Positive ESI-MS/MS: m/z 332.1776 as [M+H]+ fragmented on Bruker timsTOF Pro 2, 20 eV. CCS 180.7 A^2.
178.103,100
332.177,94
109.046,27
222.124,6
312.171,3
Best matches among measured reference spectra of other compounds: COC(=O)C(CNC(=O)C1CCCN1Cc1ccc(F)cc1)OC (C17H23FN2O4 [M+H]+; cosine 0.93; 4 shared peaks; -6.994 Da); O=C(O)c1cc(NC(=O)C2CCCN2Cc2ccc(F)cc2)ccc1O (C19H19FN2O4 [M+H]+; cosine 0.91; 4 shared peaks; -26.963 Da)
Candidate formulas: C18H22FN3O2 (+2.2 ppm), C16H27FNO3P (-2.8 ppm), C11H19F2N9O (+6.8 ppm), C11H27FN3O5P (+9.3 ppm), C16H30NO2PS (-9.6 ppm); 36 CHNOPSFCl formulas within 10 ppm
What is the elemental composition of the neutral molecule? C18H22FN3O2
Fragment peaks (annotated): 312.171 C18H22N3O2+, 222.124 C11H16N3O2+, 178.103 C11H13FN+, 109.046 C7H6F+
Unsaturation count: 9
What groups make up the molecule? amide, tertiary amine, benzene ring, pyrrolidine, aryl fluoride
Suggested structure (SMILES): CCc1cc(CNC(=O)C2CCCN2Cc2ccc(F)cc2)on1
